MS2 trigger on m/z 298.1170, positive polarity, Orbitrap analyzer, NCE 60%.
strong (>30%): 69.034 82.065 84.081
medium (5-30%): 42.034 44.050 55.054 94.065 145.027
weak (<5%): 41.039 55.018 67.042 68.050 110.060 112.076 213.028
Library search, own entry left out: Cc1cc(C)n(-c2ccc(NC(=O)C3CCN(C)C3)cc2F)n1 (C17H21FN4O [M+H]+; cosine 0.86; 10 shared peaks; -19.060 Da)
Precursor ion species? [M+H]+
What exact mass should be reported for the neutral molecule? 297.1089
What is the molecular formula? C14H14F3N3O
Note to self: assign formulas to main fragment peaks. 213.028 C9H4F3N2O+, 145.027 C7H4F3+, 84.081 C5H10N+, 82.065 C5H8N+, 67.042 C4H5N+, 55.054 C4H7+, 44.050 C2H6N+, 42.034 C2H4N+
Annotated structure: CN1CCC(c2nc(-c3cccc(C(F)(F)F)c3)no2)C1
